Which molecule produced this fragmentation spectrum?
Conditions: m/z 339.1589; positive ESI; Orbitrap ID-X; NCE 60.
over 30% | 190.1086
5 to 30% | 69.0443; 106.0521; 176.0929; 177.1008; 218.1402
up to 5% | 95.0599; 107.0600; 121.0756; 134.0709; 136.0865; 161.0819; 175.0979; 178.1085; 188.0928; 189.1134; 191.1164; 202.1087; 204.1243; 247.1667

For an [M+H]+ ion, the uncharged species has mass 339.1589 - 1.0073 = 338.1516 Da.
28 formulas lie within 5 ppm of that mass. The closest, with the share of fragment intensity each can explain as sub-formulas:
C16H23ClN4O2 +2.0 ppm, 29%
C15H23N4O3P +2.5 ppm, 29%
C14H22N6O2S -2.6 ppm, 100%
C12H16F2N10 -3.3 ppm, 99%
C14H19FN6O3 +4.0 ppm, 100%
In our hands C14H22N6O2S and C14H19FN6O3 covered the product ions equally; we went with C14H22N6O2S (-2.6 ppm, RDBE 7).
Annotated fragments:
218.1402 C11H16N5+, loss of C3H7NO2S
204.1243 C10H14N5+, loss of C4H9NO2S
190.1086 C9H12N5+, loss of C5H11NO2S
178.1085 C8H12N5+, loss of C6H11NO2S
177.1008 C8H11N5+, loss of C6H12NO2S
176.0929 C8H10N5+, loss of C6H13NO2S
161.0819 C8H9N4+, loss of C6H14N2O2S
134.0709 C7H8N3+, loss of C7H15N3O2S
Confirmed: CCS(=O)(=O)N1CCN(c2nnc(-c3cccn3C)n2C)CC1 (C14H22N6O2S).
